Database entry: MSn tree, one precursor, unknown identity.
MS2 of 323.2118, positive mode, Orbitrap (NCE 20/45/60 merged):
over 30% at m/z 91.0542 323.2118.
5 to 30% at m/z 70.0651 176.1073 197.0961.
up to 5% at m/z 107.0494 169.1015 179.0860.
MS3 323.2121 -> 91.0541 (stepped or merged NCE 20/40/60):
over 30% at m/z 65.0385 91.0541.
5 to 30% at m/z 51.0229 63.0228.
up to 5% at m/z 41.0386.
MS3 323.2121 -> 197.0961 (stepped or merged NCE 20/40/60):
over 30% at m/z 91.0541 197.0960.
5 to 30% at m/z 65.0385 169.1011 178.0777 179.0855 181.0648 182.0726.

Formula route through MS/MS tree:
C21H27N2O+ -(C14H20N2O)-> C7H7+
C21H27N2O+ -(C7H14N2)-> C14H13O+
Ionized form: [M+H]+. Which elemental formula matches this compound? C21H26N2O. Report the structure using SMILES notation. c1ccc(COc2ccccc2CNC2CN3CCC2CC3)cc1.
